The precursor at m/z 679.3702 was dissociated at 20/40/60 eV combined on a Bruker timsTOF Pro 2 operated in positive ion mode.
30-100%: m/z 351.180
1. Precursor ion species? [2M+Na]+
2. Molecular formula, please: C18H24N4O2
